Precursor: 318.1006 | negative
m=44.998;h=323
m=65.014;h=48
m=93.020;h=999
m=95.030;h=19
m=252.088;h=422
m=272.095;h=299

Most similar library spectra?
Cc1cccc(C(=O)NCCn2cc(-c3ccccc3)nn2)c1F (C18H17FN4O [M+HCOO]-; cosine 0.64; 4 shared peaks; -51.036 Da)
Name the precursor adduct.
[M+HCOO]-
Mass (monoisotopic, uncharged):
273.1026
Formula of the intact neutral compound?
C13H12FN5O
Can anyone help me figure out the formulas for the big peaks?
272.095 C13H11FN5O-, 252.088 C13H10N5O-, 93.020 C3HN4-
Any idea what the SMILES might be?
n1c(C#N)ncn1CC(=O)N(C)Cc1ccccc1F
Instrument:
Orbitrap ID-X
CE:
stepped or merged NCE 15/20/60
